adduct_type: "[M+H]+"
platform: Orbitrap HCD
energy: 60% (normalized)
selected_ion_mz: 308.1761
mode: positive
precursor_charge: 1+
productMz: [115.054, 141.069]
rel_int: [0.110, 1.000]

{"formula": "C19H21N3O", "smiles": "CC(C)c1cc(C(=O)N(C)Cc2cccc3ccccc23)n[nH]1"}
